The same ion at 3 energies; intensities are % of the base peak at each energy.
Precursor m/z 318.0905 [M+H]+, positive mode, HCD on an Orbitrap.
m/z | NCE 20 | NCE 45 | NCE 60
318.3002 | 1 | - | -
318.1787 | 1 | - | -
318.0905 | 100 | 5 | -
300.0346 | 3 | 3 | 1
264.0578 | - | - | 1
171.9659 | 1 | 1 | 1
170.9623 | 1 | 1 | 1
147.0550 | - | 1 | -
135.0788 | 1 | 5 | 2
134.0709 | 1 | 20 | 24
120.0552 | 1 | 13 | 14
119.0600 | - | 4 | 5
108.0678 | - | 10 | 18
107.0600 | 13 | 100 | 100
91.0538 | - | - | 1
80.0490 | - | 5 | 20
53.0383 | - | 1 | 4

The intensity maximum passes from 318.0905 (C15H16N3O3S+) at low energy to 107.0600 (C6H7N2+) at high energy.
1. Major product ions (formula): 134.0709 C7H8N3+, 120.0552 C6H6N3+, 108.0678 C6H8N2+, 107.0600 C6H7N2+
2. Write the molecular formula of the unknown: C15H15N3O3S
3. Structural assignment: CC(=O)c1ccc(S(=O)(=O)N2CCc3ncncc3C2)cc1
